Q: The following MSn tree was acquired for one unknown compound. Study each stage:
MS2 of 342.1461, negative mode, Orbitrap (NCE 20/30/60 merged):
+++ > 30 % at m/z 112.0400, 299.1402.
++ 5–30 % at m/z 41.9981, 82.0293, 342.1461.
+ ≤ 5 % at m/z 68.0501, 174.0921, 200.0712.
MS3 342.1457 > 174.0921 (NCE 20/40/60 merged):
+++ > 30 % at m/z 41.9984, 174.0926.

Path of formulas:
C18H20N3O4- -(C7H8N2O3)-> C11H12NO-
{"adduct": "[M-H]-", "formula": "C18H21N3O4", "smiles": "O=C(NCc1cn(CCO)c(=O)[nH]c1=O)c1ccc2c(c1)CCCC2"}
